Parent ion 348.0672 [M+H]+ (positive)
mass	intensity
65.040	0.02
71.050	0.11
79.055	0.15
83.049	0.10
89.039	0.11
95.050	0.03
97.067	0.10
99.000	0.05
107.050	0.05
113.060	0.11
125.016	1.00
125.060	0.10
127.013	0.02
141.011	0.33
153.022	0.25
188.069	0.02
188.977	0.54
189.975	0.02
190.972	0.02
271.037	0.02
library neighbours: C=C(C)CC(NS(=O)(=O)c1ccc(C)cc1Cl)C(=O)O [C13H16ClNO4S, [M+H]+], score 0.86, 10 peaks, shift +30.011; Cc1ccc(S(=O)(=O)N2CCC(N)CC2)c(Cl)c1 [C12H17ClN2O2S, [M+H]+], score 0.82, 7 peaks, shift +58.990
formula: C14H18ClNO5S
rdbe: 6
smiles: Cc1ccc(S(=O)(=O)NC2(CC(=O)O)CCOCC2)c(Cl)c1
name: 2-[4-(2-chloro-4-methylbenzenesulfonamido)oxan-4-yl]acetic acid
instrument: Bruker timsTOF Pro 2
collision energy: 40 eV
ccs: 179.5
